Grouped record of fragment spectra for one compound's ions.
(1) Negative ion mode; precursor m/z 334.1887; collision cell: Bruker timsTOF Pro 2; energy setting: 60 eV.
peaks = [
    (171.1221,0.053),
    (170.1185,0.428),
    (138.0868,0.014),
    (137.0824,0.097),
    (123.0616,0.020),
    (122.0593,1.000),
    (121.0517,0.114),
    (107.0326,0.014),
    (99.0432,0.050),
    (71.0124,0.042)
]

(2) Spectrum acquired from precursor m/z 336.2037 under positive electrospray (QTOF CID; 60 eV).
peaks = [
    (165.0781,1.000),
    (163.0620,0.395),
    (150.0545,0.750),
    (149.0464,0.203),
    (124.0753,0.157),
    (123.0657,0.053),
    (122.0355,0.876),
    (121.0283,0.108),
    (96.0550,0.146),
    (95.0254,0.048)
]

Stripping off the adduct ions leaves 335.1960 from 334.1887 as [M-H]-; 335.1964 from 336.2037 as [M+H]+.
formula	C16H25N5O3
fragments	from the [M+H]+ precursor, 165.0781 C7H9N4O+, 163.0620 C7H7N4O+, 149.0464 C6H5N4O+, 124.0753 C7H10NO+, 122.0355 C5H4N3O+
smiles	CC(NC(=O)Nc1cnc(N(C)C)nc1)C1CC(C(=O)O)C1(C)C
